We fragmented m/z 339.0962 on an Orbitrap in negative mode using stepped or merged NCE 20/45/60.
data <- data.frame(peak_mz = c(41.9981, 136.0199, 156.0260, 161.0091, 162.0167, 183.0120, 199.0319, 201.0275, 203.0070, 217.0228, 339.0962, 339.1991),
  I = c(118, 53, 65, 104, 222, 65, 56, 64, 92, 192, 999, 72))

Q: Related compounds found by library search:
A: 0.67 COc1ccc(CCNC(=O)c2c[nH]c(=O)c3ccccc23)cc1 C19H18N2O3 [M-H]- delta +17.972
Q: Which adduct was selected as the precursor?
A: [M-H]-
Q: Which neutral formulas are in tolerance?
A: C16H15F3N2O3 (0.0 ppm), C17H19F2O3P (-1.5 ppm), C10H21Cl2F3N4O (-2.9 ppm), C12H22FN2O4PS (+3.8 ppm), C24H17Cl (+4.7 ppm); 46 CHNOPSFCl formulas within 5 ppm
Q: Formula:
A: C16H15F3N2O3
Q: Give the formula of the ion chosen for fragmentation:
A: C16H14F3N2O3-
Q: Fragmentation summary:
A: 217.0228 C8H4F3N2O2-; 162.0167 C6H3F3NO-; 41.9981 CNO-
Q: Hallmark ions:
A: 41.9981 = cyanate
Q: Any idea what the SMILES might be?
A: CC(O)(CNC(=O)c1c[nH]c(=O)c(C(F)(F)F)c1)c1ccccc1
